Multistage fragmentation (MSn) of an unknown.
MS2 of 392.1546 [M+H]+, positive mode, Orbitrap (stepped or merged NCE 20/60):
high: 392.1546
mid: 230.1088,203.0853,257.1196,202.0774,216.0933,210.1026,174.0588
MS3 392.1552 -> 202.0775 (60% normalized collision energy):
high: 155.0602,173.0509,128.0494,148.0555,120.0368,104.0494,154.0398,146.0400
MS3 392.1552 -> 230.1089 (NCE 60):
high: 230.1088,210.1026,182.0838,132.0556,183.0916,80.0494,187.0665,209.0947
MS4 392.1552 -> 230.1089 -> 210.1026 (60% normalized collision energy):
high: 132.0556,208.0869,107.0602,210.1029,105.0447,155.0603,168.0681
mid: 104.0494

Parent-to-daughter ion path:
C18H23FN5O2S+ -(C7H14N2O2S)-> C11H9FN3+
C18H23FN5O2S+ -(C5H10N2O2S)-> C13H13FN3+ -(FH)-> C13H12N3+
MolecularFormula:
C18H22FN5O2S
Structural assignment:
O=S(=O)(N1CCCC1)N1CCN(c2ncnc(-c3ccccc3)c2F)CC1
